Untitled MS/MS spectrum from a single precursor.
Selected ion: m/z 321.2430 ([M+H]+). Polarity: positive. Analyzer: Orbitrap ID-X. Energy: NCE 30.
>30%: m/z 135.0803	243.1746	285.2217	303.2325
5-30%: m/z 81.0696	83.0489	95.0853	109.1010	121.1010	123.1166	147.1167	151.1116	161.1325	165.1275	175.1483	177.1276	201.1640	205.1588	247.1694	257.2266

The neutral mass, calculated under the [M+H]+ assumption, is 321.2430 - 1.0073 = 320.2357 Da.
Q: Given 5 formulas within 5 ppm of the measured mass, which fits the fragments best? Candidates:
C13H32N6OS -0.3 ppm, 36%
C17H33FO4 -1.8 ppm, 22%
C20H32O3 +1.8 ppm, 84%
C18H34F2S +2.5 ppm, 10%
Second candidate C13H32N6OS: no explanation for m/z 257.2266. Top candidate C20H32O3: C19H29+.
Fragments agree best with C20H32O3, which has 5 rings plus double bonds and a +1.8 ppm error.
Assign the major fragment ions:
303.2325 C20H31O2+, loss of water (H2O)
285.2217 C20H29O+, loss of two waters (H4O2)
257.2266 C19H29+, loss of CH4O3
243.1746 C17H23O+, loss of C3H10O2
135.0803 C9H11O+, loss of C11H22O2
Parts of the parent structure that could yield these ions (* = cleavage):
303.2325 *C(=O)CC(C)CCC1(C)C(C)CCC2(C)C(C)=CC(=O)CC21
135.0803 *CC1(C)C(C)=CC(=O)CC1*
Compound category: Lipids and lipid-like molecules > Prenol lipids > Diterpenoids
Most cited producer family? Asteraceae
Top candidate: DITERPENE DERIV 329, C20H32O3, SMILES CC1=CC(=O)CC2C1(C)CCC(C)C2(C)CCC(C)CC(=O)O
